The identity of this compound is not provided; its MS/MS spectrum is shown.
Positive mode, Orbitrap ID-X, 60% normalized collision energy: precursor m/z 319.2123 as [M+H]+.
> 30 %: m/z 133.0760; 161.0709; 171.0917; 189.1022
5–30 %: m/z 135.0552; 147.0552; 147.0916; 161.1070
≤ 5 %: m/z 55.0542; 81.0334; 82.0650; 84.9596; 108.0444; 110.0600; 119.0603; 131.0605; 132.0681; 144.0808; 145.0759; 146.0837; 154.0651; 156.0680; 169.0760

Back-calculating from [M+H]+, 319.2123 - 1.0073 yields a neutral mass of 318.2050 Da.
5 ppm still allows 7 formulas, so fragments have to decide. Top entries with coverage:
C12H27ClN8 +1.0 ppm, 29%
C17H26N4O2 -1.7 ppm, 97%
C16H30O6 +2.5 ppm, 0%
C10H23FN10O +3.1 ppm, 46%
C10H26N10S -3.9 ppm, 1%
The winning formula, C17H26N4O2, shows a -1.7 ppm deviation and RDBE 7.
Subformula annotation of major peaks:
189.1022 C11H13N2O+, loss of C6H14N2O
171.0917 C11H11N2+, loss of C6H16N2O2
161.0709 C9H9N2O+, loss of C8H18N2O
147.0916 C9H11N2+, loss of C8H16N2O2
147.0552 C8H7N2O+, loss of C9H20N2O
135.0552 C7H7N2O+, loss of C10H20N2O
133.0760 C8H9N2+, loss of C9H18N2O2
Possible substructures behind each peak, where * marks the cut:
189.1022 *C(=O)c1cccnc1N1CCCCC1
Formula C17H26N4O2 - structure O=C(c1cccnc1N1CCCCC1)N1CCN(CCO)CC1.
